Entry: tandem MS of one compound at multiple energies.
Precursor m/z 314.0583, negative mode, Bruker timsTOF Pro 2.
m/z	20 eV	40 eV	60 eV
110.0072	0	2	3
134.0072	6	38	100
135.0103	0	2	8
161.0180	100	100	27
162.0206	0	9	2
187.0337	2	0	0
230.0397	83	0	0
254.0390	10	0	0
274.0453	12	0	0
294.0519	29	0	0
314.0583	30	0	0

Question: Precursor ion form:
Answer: [M-H]-
Question: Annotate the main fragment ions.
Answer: 294.0519 C13H10F2N3OS-; 274.0453 C13H9FN3OS-; 254.0390 C13H8N3OS-; 230.0397 C11H8N3OS-; 161.0180 C8H5N2S-
Question: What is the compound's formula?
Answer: C13H12F3N3OS
Question: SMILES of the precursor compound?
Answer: CC(NC(=O)CC(F)(F)F)c1nc(-c2ccncc2)cs1
